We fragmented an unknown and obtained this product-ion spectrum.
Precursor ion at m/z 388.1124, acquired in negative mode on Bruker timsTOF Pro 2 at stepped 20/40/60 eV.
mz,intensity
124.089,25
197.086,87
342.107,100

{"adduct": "[M+HCOO]-", "neutral_losses": "CH2O2 (formic acid from the adduct) to 342.107", "formula": "C13H21N5O2S2", "smiles": "C(=O)(NC1CCS(=O)C1)N1CCCN(c2nc(C)ns2)CC1"}
